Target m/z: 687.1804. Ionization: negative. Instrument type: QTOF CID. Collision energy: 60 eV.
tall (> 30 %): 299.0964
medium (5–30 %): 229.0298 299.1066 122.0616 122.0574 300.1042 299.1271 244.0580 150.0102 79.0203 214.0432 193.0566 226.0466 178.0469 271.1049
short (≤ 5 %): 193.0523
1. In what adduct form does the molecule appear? [2M-H]-
2. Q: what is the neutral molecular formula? C16H16N4O3S
3. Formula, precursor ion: C32H31N8O6S2-
4. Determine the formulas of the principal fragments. 122.0616 C7H8NO-; 79.0203 C5H3O-
5. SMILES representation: O=C(O)c1occc1CN1CCN(c2ncnc3ccsc23)CC1
